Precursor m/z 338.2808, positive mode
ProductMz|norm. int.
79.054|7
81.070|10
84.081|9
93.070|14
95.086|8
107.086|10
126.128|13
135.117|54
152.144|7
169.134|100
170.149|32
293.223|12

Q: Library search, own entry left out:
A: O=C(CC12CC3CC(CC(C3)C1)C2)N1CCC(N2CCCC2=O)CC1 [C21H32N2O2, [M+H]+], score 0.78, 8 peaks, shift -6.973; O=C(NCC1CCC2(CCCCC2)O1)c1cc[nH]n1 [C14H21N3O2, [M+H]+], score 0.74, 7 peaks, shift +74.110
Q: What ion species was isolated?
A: [M+H]+
Q: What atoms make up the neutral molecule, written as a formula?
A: C19H35N3O2
Q: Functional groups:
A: alcohol; tertiary amine; urea; pyrrolidine
Q: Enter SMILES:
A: CN(C)C1CCCC(NC(=O)N2CC(O)CC2C2CCCCC2)C1
Q: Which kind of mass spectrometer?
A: Bruker timsTOF Pro 2
Q: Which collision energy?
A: 40 eV
Q: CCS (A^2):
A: 185.9
